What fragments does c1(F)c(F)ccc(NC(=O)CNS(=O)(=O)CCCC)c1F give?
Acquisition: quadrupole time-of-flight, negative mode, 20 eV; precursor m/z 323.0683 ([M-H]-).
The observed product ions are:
- 0-5%: 63.963 [O2S-], 156.027, 201.028 [C8H4F3N2O-]
- 5-30%: 146.023 [C6H3F3N-], 176.039 [C6H10NO3S-], 303.062 [C12H13F2N2O3S-]
- 30-100%: 121.033 [C4H9O2S-], 154.011 [C7H2F2NO-], 181.022 [C8H3F2N2O-], 183.038, 203.044 [C8H6F3N2O-], 323.068 [C12H14F3N2O3S-]
CCS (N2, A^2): 164.0
